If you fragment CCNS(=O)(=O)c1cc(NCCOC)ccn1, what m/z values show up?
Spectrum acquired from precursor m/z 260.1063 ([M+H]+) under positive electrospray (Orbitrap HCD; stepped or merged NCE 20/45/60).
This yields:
(260.107, 100)[C10H18N3O3S+] (228.081, 11)[C9H14N3O2S+] (164.118, 8) (153.102, 3)[C8H13N2O+] (139.087, 82)[C7H11N2O+] (111.055, 3) (96.044, 2) (94.065, 4) (93.044, 63)[C5H5N2+] (67.054, 2) (66.034, 4) (56.049, 6)[C3H6N+] (41.038, 3)[C3H5+]
